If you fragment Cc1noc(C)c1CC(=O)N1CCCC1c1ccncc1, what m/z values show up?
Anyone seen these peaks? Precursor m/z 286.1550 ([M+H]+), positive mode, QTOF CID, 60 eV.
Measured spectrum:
large (> 30 %) at m/z 80.0497 [C5H6N+] 93.0576 [C6H7N+] 106.0655 [C7H8N+] 117.0577 [C8H7N+] 130.0663 [C9H8N+] 147.0923 [C9H11N2+].
medium (5–30 %) at m/z 79.0420 [C5H5N+] 105.0452 [C6H5N2+] 118.0652 [C8H8N+] 119.0624 [C7H7N2+] 120.0813 [C8H10N+] 145.0770 [C9H9N2+].
